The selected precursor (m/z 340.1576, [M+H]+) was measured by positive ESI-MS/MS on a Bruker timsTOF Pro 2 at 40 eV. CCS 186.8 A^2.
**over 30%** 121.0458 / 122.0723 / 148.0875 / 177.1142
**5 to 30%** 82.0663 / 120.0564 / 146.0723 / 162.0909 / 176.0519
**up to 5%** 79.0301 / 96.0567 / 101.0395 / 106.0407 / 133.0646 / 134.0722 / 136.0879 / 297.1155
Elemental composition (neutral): C18H18FN5O
Translate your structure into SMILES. Fc1cccc(-c2cnc(CN3CCN(c4ncccn4)CC3)o2)c1
